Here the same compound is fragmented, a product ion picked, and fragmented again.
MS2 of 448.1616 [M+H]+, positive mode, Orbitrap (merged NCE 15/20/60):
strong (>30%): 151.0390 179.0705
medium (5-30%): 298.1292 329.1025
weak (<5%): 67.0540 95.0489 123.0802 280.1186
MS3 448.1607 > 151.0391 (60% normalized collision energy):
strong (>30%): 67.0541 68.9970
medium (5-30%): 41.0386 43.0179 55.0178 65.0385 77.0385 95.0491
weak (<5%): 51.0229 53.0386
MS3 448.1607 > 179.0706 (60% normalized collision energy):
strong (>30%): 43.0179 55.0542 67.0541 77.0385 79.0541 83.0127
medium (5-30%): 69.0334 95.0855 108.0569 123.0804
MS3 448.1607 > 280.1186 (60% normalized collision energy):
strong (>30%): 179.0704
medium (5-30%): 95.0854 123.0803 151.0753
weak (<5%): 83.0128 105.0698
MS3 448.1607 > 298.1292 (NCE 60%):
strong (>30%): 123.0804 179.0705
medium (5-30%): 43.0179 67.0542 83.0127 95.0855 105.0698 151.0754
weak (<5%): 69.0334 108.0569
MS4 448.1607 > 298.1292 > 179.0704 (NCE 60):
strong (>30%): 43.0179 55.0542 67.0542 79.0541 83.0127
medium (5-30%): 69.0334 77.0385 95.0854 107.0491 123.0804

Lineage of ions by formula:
C22H26NO9+ -(C14H19NO6)-> C8H7O3+
C22H26NO9+ -(C12H15NO6)-> C10H11O3+
Formula	C22H25NO9
Class	Depsides and depsidones
Smiles	Cc1cc(OC(=O)c2c(C)c(C)c(O)c(C)c2O)cc(O)c1C(=O)NC(C(=O)O)C(C)O
